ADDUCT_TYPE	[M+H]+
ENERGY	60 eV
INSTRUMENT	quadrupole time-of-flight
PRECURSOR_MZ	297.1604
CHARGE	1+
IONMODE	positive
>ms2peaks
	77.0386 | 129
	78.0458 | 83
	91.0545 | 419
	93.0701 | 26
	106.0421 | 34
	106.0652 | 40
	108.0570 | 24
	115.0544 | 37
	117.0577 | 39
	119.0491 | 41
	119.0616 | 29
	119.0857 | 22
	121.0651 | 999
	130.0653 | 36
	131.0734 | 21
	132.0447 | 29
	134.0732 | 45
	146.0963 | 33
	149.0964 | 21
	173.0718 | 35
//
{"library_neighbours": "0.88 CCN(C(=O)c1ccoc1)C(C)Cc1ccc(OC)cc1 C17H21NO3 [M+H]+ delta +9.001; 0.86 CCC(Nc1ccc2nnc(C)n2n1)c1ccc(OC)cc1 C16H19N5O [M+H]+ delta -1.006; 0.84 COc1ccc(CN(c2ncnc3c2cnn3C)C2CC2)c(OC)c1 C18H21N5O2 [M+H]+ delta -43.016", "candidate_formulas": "C13H23F3N2S (-0.9 ppm), C15H21FN2O3 (-1.7 ppm), C18H20N2O2 (+2.2 ppm); 23 CHNOPSFCl formulas within 10 ppm", "formula": "C18H20N2O2", "rdbe": "10", "smiles": "CCC(Nc1ccc2c(c1)C(=O)NC2)c1ccc(OC)cc1"}
